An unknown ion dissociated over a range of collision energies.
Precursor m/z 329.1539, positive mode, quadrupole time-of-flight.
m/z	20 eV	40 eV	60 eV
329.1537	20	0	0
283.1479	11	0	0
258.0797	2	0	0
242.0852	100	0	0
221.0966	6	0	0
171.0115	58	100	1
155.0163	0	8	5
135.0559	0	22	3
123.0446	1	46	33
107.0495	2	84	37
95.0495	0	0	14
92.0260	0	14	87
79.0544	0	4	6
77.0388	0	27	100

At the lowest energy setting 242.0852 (C11H16NO3S+) is the base peak; at the highest, 77.0388 (C6H5+) is.
Q: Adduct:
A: [M+H]+
Q: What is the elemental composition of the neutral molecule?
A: C15H24N2O4S
Q: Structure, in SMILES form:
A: CCN(C)C(=O)C(NS(=O)(=O)c1ccc(OC)cc1)C(C)C
